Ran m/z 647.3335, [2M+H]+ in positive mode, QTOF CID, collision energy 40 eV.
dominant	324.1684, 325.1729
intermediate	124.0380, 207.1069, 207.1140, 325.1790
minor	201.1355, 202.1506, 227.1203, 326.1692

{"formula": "C19H21N3O2", "smiles": "Cc1noc(C)c1C(=O)N1CCC(c2c[nH]c3ccccc23)CC1"}
